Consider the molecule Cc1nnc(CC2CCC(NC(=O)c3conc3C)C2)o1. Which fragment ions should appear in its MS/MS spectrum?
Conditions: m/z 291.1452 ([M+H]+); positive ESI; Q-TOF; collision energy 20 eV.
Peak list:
    82.0290[2]
    99.0557[5]
    110.0239[10]
    126.0916[20]
    165.1023[100]
    166.0614[5]
    182.1293[3]
    208.1080[3]
    291.1453[76]
CCS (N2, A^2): 166.8
